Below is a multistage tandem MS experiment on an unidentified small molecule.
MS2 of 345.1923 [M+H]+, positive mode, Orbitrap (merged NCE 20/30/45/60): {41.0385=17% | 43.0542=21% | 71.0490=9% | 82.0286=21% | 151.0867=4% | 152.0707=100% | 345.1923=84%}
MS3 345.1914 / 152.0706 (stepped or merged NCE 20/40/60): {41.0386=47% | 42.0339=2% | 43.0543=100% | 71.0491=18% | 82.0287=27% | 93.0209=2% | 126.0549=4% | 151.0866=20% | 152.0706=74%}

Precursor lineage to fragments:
C18H25N4O3+, minus C10H15N3O gives C8H10NO2+
FORMULA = C18H24N4O3
SMILES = COc1ccnc(N2CCN(C(=O)c3c(C)noc3C(C)C)CC2)c1
